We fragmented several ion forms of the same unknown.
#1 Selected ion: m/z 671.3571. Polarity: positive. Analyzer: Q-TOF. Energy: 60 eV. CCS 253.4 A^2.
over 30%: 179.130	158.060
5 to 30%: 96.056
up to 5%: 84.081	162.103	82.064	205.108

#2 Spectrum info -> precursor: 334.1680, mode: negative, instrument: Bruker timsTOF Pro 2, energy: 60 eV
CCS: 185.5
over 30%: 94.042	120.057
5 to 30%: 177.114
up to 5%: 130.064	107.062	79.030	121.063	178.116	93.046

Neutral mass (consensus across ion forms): 335.1749 from 671.3571 as [2M+H]+, 335.1753 from 334.1680 as [M-H]-
Predicted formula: C19H21N5O. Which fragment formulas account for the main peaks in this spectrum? from the [2M+H]+ precursor, 179.130 C9H15N4+, 158.060 C10H8NO+, 96.056 C4H6N3+, 84.081 C5H10N+. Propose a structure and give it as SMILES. Cc1[nH]c2ccccc2c1C(=O)N1CCC(Nc2cccnn2)CC1.
